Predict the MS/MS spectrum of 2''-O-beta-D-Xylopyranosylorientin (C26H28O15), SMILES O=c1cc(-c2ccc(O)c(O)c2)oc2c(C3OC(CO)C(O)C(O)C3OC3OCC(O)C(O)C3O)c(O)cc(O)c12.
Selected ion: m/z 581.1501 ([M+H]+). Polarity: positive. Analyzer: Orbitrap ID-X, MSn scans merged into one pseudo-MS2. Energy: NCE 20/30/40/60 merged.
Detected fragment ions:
**big peaks, over 30%** 147.044 [C9H7O2+]	153.018 [C7H5O4+]	273.076 [C15H13O5+]	299.055 [C16H11O6+]	300.063 [C16H12O6+]	329.066 [C17H13O7+]	431.098 [C21H19O10+]	449.108 [C21H21O11+]	581.151 [C26H29O15+]
**mid-size peaks, 5 to 30%** 65.039 [C5H5+]	91.054 [C7H7+]	119.049	313.071 [C17H13O6+]	339.087	353.066 [C19H13O7+]	413.087 [C21H17O9+]
